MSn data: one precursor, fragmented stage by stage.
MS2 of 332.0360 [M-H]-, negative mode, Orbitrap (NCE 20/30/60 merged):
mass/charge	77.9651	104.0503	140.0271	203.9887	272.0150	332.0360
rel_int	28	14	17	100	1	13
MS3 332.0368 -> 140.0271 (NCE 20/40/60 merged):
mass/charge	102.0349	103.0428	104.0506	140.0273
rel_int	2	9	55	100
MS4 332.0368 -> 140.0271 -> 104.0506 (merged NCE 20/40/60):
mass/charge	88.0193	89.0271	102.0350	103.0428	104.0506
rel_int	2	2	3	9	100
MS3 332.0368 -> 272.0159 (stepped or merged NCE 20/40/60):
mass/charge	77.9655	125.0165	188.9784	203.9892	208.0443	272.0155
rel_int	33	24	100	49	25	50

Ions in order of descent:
C13H15ClNO5S- -(C2H4O2)-> C11H11ClNO3S-
What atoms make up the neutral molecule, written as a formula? C13H16ClNO5S. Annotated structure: Cc1ccc(Cl)c(S(=O)(=O)NC2(CC(=O)O)CCOC2)c1. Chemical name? 2-[3-(2-chloro-5-methylbenzenesulfonamido)oxolan-3-yl]acetic acid.
